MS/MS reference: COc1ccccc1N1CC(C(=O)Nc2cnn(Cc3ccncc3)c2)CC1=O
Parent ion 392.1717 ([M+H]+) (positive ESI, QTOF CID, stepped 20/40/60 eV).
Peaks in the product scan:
**minor** 80.0502 [C5H6N+] 91.0549 [C7H7+] 92.0505 [C6H6N+] 106.0655 [C7H8N+] 108.0813 [C7H10N+] 118.0655 [C8H8N+] 150.0663 [C7H8N3O+] 158.0715 [C9H8N3+] 175.0983 [C9H11N4+]
**intermediate** 93.0579 [C6H7N+] 229.1089 [C12H13N4O+]
**dominant** 120.0449 [C7H6NO+] 121.0525 136.0761 [C8H10NO+] 257.1038 [C13H13N4O2+] 392.1728 [C21H22N5O3+]
CCS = 185.4
